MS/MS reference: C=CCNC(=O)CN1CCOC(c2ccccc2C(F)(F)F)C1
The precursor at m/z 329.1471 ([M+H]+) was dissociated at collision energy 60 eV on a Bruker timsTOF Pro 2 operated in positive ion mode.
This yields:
# mz,INTENSITY,assignment
128.0508,0.582,
130.0657,0.394,
133.0455,0.912,
148.0564,1.000,
151.0361,0.458,
159.0427,0.544,C8H6F3+
166.0481,0.252,
198.0534,0.568,C10H7F3N+
